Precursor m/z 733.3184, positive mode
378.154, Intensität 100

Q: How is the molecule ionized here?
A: [2M+Na]+
Q: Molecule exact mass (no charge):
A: 355.1644
Q: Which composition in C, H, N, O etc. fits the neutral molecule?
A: C18H21N5O3
Q: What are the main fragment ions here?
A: 378.154 C18H21N5NaO3+
Q: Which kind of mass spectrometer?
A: Bruker timsTOF Pro 2
Q: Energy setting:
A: 40 eV
Q: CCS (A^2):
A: 260.0
